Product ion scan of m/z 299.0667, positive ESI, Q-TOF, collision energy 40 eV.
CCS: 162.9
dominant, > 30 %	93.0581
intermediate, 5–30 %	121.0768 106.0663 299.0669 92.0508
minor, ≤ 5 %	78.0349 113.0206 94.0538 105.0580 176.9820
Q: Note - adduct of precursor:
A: [M+H]+
Q: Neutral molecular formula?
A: C13H12F2N2O2S
Q: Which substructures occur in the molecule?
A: sulfonamide, benzene ring, pyridine, aryl fluoride
Q: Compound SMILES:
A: O=S(=O)(NCCc1cccnc1)c1cccc(F)c1F
Q: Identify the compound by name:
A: 2,3-difluoro-N-[2-(pyridin-3-yl)ethyl]benzene-1-sulfonamide
